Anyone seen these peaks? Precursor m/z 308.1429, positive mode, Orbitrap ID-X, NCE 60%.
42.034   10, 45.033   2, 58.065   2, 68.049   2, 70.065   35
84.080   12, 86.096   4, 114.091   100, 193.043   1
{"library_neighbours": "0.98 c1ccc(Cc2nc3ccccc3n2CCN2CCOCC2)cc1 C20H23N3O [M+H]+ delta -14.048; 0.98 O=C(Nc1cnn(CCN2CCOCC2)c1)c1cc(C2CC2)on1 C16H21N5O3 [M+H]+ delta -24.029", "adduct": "[M+H]+", "neutral_mass": "307.1354", "formula": "C15H21N3O2S", "fragments": "114.091 C6H12NO+, 84.080 C5H10N+, 70.065 C4H8N+", "class": "Benzimidazoles", "smiles": "CCOc1ccc2nc(SCCN3CCOCC3)[nH]c2c1", "name": "Fabomotizole"}
